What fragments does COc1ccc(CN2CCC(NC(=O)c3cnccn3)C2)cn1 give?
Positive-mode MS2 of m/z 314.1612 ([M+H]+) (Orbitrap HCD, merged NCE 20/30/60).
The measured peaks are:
53.0384 132
67.0539 47
94.0648 113
122.0596 999
314.1612 194
